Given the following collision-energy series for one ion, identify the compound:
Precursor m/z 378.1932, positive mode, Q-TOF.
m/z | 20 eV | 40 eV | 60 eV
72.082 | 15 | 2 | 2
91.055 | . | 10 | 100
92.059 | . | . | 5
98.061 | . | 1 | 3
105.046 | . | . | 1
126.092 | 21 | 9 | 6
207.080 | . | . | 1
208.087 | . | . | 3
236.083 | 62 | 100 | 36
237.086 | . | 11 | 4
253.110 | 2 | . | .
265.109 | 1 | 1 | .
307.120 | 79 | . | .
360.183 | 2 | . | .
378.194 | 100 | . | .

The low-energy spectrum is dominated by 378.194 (C21H24N5O2+), the high-energy spectrum by 91.055 (C7H7+).
Adduct	[M+H]+
Fragments	307.120 C17H15N4O2+, 236.083 C14H10N3O+, 126.092 C7H12NO+, 91.055 C7H7+, 72.082 C4H10N+
Formula	C21H23N5O2
Smiles	O=C(NCCC(=O)N1CCCC1)c1cnc2c(cnn2Cc2ccccc2)c1
